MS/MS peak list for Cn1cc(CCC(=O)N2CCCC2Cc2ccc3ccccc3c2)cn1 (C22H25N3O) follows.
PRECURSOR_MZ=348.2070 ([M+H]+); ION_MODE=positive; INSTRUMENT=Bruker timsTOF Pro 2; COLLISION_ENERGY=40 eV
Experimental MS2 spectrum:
strong (>30%): 70.0655 [C4H8N+] 95.0607 [C5H7N2+] 141.0704 [C11H9+] 137.0715 [C7H9N2O+]
medium (5-30%): 212.1438 [C15H18N+] 195.1175 [C15H15+] 167.0857 [C13H11+]
weak (<5%): 109.0765 [C6H9N2+] 153.0708 [C12H9+] 180.0939 [C14H12+] 210.1280 [C15H16N+] 166.0773 [C13H10+] 68.0502 [C4H6N+] 110.0838 [C6H10N2+]
